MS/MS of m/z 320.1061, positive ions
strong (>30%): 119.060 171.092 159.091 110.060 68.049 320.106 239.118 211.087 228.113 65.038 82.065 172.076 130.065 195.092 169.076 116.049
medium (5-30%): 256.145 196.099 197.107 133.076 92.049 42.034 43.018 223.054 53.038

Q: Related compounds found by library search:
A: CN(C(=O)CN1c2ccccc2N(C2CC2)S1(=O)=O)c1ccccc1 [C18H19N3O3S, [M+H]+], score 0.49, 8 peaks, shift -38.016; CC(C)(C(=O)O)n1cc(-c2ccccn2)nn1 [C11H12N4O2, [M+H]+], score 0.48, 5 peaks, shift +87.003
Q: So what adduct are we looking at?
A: [M+H]+
Q: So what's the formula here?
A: C15H17N3O3S
Q: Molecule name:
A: 1-cyclopropyl-3-[(3,5-dimethyl-1,2-oxazol-4-yl)methyl]-1,3-dihydro-2lambda6,1,3-benzothiadiazole-2,2-dione
Q: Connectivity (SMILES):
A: C(c1c(C)noc1C)N1c2ccccc2N(C2CC2)S1(=O)=O
Q: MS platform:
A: Orbitrap ID-X, MSn scans merged into one pseudo-MS2
Q: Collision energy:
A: merged NCE 20/30/40/60
